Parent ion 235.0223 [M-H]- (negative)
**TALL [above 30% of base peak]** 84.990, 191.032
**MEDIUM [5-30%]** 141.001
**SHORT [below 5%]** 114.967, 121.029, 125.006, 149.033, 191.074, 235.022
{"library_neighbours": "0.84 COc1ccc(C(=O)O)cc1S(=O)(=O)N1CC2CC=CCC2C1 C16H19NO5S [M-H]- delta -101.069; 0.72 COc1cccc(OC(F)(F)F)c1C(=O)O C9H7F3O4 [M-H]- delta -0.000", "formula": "C9H7F3O4", "rdbe": "5", "smiles": "O=C(O)C(O)c1cccc(OC(F)(F)F)c1", "instrument": "Orbitrap ID-X", "collision_energy": "NCE 20"}
